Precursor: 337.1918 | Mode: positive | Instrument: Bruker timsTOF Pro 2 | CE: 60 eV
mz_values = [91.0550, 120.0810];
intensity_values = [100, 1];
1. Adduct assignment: [M+H]+
2. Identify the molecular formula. C21H24N2O2
3. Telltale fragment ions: 91.0550 = benzyl/tropylium
4. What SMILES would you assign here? CCC(C(=O)NC1CCN(Cc2ccccc2)C1=O)c1ccccc1
